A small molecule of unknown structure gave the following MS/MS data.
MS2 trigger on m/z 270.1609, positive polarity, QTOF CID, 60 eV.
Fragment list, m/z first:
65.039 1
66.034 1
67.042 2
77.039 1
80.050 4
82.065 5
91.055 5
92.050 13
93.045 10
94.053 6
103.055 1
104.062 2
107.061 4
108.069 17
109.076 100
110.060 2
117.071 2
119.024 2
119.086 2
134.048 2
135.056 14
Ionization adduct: [M+H]+
Molecular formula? C16H19N3O
Proposed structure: c1(CC)ccc(CNC(=O)Nc2ccncc2C)cc1
